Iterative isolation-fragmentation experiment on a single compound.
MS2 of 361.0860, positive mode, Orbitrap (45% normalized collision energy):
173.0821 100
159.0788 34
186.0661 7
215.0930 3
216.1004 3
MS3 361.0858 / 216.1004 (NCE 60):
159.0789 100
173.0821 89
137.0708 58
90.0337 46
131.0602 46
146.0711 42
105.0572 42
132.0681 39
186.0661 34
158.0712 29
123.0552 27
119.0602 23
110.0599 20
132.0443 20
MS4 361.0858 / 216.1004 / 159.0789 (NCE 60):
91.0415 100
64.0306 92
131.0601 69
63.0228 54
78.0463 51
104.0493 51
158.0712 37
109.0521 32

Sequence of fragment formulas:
C17H15ClFN4O2+, minus C6H3ClFO gives C11H12N4O+, minus C2H3NO gives C9H9N3+
{"adduct": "[M+H]+", "formula": "C17H14ClFN4O2", "smiles": "O=C(COc1ccc(F)cc1Cl)NCc1ccc(-n2ccnc2)nc1"}
